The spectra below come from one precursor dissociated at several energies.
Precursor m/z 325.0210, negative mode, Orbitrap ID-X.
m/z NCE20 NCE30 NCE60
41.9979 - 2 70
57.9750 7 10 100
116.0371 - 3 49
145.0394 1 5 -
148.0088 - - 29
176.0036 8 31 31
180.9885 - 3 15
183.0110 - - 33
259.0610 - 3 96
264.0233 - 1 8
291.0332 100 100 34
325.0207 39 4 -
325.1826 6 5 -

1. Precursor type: [M-H]-
2. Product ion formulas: 180.9885 C7H5N2S2-, 176.0036 C8H4N2OS-, 148.0088 C7H4N2S-, 116.0371 C7H4N2-, 41.9979 CNO-
3. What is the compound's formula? C15H10N4OS2
4. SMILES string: O=c1nc(SCc2cccc3nsnc23)[nH]c2ccccc12
